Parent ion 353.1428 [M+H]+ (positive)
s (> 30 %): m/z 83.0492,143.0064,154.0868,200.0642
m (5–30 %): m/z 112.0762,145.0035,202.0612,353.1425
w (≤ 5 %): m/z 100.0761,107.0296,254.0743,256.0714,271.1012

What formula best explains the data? C18H22ClFN2O2
Give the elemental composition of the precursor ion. C18H23ClFN2O2+
Interpreted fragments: 200.0642 C10H12ClFN+, 154.0868 C8H12NO2+, 83.0492 C5H7O+
Which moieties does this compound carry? amide; benzene ring; aryl fluoride; aryl chloride
Proposed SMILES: CC1CC1C(=O)NCCC(=O)N(Cc1c(F)cccc1Cl)C1CC1
Which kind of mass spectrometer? Bruker timsTOF Pro 2
CE: stepped 20/40/60 eV
Collision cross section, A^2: 180.9
